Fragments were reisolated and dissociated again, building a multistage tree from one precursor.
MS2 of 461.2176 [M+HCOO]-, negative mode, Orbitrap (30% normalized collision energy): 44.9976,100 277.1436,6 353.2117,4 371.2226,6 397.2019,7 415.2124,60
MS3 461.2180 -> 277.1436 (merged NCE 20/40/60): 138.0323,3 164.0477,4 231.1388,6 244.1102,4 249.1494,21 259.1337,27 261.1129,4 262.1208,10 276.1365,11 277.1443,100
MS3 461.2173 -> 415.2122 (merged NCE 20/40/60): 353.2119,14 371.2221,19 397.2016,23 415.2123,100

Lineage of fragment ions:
C25H33O8- -(C9H12O4)-> C16H21O4-
C25H33O8- -(CH2O2)-> C24H31O6-
Elemental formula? C24H32O6. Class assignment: Lipids and lipid-like molecules / Steroids and steroid derivatives. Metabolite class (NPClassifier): Terpenoids > Steroids. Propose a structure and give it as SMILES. CC12CCC(O)CC1CCC1C2C(=O)C(O)C2(C)C(c3ccc(=O)oc3)CCC12O. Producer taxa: Bufo gargarizans, Bufo bufo.
